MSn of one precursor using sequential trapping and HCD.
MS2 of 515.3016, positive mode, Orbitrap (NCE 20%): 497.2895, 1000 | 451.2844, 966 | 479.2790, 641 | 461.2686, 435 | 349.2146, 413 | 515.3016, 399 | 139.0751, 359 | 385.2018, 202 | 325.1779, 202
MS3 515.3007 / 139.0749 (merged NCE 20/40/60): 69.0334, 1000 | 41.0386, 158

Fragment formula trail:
C30H43O7+, minus C22H32O5 gives C8H11O2+
Which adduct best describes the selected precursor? [M+H-H2O]+. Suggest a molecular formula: C30H44O8. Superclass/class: Lipids and lipid-like molecules / Prenol lipids. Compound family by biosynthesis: Terpenoids; Triterpenoids; Lanostane, Tirucallane and Euphane triterpenoids. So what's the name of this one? Ganoderic Acid G. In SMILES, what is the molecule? CC(CC(=O)CC(C)C1CC(=O)C2(C)C3=C(C(=O)C(O)C12C)C1(C)CCC(O)C(C)(C)C1CC3O)C(=O)O.
